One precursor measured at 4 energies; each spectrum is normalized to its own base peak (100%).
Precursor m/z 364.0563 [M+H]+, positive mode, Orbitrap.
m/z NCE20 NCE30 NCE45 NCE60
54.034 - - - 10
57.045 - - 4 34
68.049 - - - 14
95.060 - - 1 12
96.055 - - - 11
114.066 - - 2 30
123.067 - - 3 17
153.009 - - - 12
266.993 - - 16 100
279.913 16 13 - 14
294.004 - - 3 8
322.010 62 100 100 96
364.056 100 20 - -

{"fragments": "322.010 C12H10BrFN5+; 95.060 C5H7N2+", "formula": "C15H15BrFN5", "smiles": "Cc1nc(-c2cnc(-c3ccc(Br)cc3F)[nH]2)n(C(C)C)n1"}
